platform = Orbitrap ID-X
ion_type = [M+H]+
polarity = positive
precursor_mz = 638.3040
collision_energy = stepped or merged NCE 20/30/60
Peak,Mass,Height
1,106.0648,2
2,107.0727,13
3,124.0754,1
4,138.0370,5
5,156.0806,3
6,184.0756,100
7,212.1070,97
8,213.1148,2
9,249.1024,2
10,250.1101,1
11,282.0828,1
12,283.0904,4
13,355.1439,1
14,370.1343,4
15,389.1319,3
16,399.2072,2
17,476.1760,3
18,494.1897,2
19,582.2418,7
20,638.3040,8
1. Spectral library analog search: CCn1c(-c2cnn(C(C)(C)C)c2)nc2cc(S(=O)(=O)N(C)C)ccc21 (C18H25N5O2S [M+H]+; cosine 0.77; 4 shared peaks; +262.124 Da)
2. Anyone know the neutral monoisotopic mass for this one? 637.2974
3. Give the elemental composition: C38H43N3O4S
4. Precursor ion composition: C38H44N3O4S+
5. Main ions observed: 212.1070 C14H14NO+, 184.0756 C12H10NO+, 107.0727 C7H9N+
6. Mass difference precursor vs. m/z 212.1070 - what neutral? C24H30N2O3S
7. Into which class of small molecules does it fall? Organoheterocyclic compounds > Pyridines and derivatives > Phenylpyridines
8. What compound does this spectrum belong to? Fiboflapon
9. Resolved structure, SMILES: CCOc1ccc(-c2ccc(Cn3c(CC(C)(C)C(=O)O)c(SC(C)(C)C)c4cc(OCc5ccc(C)cn5)ccc43)cc2)cn1
